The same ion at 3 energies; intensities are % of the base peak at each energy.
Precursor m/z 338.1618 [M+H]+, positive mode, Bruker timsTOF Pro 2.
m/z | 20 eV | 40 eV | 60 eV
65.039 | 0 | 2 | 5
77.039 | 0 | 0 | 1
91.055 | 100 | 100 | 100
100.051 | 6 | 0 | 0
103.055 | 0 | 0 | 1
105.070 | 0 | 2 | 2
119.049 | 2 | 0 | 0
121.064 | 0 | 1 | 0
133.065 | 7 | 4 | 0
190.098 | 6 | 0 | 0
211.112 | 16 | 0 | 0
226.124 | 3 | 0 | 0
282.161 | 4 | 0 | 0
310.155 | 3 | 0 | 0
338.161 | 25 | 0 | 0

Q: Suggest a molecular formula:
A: C18H19N5O2
Q: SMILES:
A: O=C(Cn1cnnn1)NCCc1ccc(OCc2ccccc2)cc1
Q: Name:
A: N-{2-[4-(benzyloxy)phenyl]ethyl}-2-(1H-1,2,3,4-tetrazol-1-yl)acetamide
